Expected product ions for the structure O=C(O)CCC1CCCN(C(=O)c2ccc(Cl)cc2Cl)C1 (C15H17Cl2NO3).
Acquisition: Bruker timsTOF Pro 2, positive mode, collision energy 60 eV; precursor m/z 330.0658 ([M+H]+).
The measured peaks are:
peak_list:
- MZ: 144.9609
  i: 100
  annotation: "C6H3Cl2+"
- MZ: 172.9557
  i: 47
  annotation: "C7H3Cl2O+"
- MZ: 162.9723
  i: 11
- MZ: 108.9859
  i: 7
  annotation: "C6H2Cl+"
- MZ: 173.9702
  i: 5
